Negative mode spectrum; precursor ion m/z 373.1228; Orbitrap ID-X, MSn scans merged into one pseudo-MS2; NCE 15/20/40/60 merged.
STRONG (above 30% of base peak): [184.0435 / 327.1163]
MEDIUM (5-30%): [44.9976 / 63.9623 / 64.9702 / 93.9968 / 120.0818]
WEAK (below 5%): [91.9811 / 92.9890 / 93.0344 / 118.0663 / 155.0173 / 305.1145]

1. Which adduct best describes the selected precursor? [M+HCOO]-
2. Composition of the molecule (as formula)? C18H20N2O2S
3. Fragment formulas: 327.1163 C18H19N2O2S-; 184.0435 C8H10NO2S-; 93.9968 CH4NO2S-; 64.9702 HO2S-; 63.9623 O2S-
4. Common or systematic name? N-[2-(1H-indol-3-yl)ethyl]-N,4-dimethylbenzenesulfonamide
5. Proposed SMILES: Cc1ccc(S(=O)(=O)N(C)CCc2c[nH]c3ccccc23)cc1
